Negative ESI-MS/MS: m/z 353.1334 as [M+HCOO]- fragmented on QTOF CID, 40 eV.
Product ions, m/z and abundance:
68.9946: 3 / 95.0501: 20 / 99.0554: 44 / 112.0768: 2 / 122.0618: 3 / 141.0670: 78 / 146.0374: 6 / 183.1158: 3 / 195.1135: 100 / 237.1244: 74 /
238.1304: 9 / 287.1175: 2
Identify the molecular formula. C13H19F3N2O3
Title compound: 1-{3-[4-hydroxy-4-(trifluoromethyl)azepane-1-carbonyl]azetidin-1-yl}ethan-1-one
Translate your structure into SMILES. CC(=O)N1CC(C(=O)N2CCCC(O)(C(F)(F)F)CC2)C1
